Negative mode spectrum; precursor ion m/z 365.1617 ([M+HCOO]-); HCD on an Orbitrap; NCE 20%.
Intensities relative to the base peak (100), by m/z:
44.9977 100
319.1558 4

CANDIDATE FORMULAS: C9H18F2N10O (+0.6 ppm), C19H20N4O (-0.7 ppm), C11H22ClFN8 (-1.6 ppm), C14H20F4N4 (+3.4 ppm), C12H17FN10 (+4.1 ppm); 15 CHNOPSFCl formulas within 5 ppm
FORMULA: C19H20N4O
FRAGMENTS: 319.1558 C19H19N4O-
SMILES: CC(NC(=O)NCc1ccccc1-n1ccnc1)c1ccccc1
